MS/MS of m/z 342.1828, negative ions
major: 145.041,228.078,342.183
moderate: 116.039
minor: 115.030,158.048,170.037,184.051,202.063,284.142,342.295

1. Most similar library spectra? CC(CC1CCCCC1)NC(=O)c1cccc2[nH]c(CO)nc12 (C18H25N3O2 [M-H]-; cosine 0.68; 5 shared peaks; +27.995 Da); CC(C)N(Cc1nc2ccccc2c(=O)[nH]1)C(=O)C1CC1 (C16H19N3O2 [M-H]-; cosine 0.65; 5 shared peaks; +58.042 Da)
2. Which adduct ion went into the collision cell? [M-H]-
3. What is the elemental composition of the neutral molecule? C19H25N3O3
4. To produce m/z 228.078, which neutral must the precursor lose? C7H14O
5. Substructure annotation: amide; methoxy; benzene ring
6. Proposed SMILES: CCC1(CC)C(OC)CC1N(C)C(=O)c1n[nH]c2ccccc2c1=O
7. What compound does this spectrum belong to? N-(2,2-diethyl-3-methoxycyclobutyl)-N-methyl-4-oxo-1,4-dihydrocinnoline-3-carboxamide
8. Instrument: Bruker timsTOF Pro 2
9. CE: stepped 20/40/60 eV
10. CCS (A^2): 185.4
